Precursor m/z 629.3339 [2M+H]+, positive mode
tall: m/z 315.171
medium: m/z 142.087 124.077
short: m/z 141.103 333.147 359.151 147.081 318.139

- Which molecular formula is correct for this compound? C18H22N2O3
- Which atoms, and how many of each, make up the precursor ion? C36H45N4O6+
- Major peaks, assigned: 315.171 C18H23N2O3+, 141.103 C7H13N2O+, 124.077 C7H10NO+
- Name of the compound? 1-[1-(5-hydroxy-1,2,3,4-tetrahydronaphthalene-1-carbonyl)azetidin-3-yl]pyrrolidin-2-one
- Molecular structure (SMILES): O=C(C1CCCc2c(O)cccc21)N1CC(N2CCCC2=O)C1
- Instrument: Bruker timsTOF Pro 2
- Energy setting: 40 eV
- Collision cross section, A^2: 247.5
